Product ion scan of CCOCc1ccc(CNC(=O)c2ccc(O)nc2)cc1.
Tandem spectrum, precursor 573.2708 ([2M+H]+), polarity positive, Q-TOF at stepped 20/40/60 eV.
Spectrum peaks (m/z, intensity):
120.0810 20 C8H10N+
122.0236 24 C6H4NO2+
241.0979 100 C14H13N2O2+
287.1384 26 C16H19N2O3+
Ion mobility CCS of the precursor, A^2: 236.4
